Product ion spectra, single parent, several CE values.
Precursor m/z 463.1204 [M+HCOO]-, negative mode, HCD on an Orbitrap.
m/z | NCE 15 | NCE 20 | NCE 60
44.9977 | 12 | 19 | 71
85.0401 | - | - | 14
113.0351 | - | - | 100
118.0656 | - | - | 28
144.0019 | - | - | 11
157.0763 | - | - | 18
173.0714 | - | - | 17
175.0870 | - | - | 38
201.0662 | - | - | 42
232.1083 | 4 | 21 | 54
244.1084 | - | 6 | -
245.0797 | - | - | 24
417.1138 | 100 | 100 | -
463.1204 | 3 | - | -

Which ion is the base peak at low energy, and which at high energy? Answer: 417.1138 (C20H19ClFN4O3-) and 113.0351 (C4H5N2O2-), respectively.
- Interpreted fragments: 417.1138 C20H19ClFN4O3-, 232.1083 C12H14N3O2-, 201.0662 C11H9N2O2-, 175.0870 C10H11N2O-, 173.0714 C10H9N2O-, 144.0019 C6H4ClFN-, 118.0656 C8H8N-, 113.0351 C4H5N2O2-
- Give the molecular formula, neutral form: C20H20ClFN4O3
- Which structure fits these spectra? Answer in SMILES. CNC(=O)CNC(=O)c1cccc(NC2CCN(c3ccc(Cl)c(F)c3)C2=O)c1
